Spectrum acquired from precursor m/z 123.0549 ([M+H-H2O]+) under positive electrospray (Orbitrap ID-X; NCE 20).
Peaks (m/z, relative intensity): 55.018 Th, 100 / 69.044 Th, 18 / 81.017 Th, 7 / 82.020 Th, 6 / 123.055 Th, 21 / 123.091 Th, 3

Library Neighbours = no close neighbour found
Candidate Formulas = C6H8N2O2 (-2.8 ppm)
Formula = C6H8N2O2
Smiles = n1(CCC(=O)O)cccn1
